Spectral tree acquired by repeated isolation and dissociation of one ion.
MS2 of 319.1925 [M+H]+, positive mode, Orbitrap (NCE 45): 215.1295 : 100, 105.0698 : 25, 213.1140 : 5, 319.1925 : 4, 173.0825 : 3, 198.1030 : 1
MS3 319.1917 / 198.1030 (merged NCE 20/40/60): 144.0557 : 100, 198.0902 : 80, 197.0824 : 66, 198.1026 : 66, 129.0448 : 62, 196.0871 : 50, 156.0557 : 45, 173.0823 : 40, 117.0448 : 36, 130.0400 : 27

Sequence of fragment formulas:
C20H23N4+, minus C8H11N gives C12H12N3+
{"formula": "C20H22N4", "class": "Organoheterocyclic compounds > Diazanaphthalenes > Benzodiazines", "smiles": "c12ccccc1c(NC(C)c1ccccc1)nc(N1CCCC1)n2", "name": "importazole"}
